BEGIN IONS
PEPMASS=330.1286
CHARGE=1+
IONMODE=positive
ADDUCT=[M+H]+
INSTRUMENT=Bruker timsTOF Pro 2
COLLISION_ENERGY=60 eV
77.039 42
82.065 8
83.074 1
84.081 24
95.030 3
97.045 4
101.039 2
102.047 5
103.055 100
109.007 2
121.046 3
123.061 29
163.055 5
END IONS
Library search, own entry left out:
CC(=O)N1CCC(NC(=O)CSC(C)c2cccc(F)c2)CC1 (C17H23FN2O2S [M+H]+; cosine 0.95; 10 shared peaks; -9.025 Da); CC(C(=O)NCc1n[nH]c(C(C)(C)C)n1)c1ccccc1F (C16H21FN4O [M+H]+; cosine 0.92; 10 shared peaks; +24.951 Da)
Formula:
C14H20FN3O3S
Formula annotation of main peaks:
163.055 C10H8FO+, 123.061 C8H8F+, 103.055 C8H7+, 97.045 C6H6F+, 95.030 C6H4F+, 84.081 C5H10N+, 82.065 C5H8N+, 77.039 C6H5+
Are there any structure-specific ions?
84.081 = tetrahydropyridinium (piperidine type); 77.039 = phenyl
Enter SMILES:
CC(NC(=O)C1CCN(S(N)(=O)=O)CC1)c1cccc(F)c1
What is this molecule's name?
N-[1-(3-fluorophenyl)ethyl]-1-sulfamoylpiperidine-4-carboxamide
